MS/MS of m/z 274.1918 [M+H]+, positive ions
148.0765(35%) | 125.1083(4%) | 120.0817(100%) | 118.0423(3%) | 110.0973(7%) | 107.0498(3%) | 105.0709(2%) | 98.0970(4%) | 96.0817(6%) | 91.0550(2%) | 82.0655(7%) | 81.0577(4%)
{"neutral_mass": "273.1841", "formula": "C16H23N3O", "fragments": "148.0765 C9H10NO+; 120.0817 C8H10N+; 110.0973 C7H12N+; 96.0817 C6H10N+; 82.0655 C5H8N+", "rdbe": "7", "groups": "amide, tertiary amine, benzene ring, pyrrolidine", "name": "rac-4-{[(3aR,6aR)-1-methyl-octahydropyrrolo[3,4-b]pyrrol-5-yl]methyl}-N-methylbenzamide", "smiles": "O=C(NC)c1ccc(CN2CC3CCN(C)C3C2)cc1", "instrument": "Bruker timsTOF Pro 2", "collision_energy": "40 eV", "ccs": "170.3"}
